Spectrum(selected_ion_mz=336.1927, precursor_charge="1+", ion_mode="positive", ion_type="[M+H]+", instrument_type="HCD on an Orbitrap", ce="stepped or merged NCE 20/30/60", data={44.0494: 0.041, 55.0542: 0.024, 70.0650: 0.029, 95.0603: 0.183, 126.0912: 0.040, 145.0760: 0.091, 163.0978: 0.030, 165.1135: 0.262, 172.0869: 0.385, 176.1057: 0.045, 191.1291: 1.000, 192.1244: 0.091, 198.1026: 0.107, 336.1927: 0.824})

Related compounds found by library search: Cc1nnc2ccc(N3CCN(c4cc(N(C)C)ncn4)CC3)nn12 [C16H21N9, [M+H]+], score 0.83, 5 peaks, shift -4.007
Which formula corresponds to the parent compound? C18H21N7
Structure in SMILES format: CN(C)c1cc(N2CCN(c3ncnc4ccccc34)CC2)ncn1
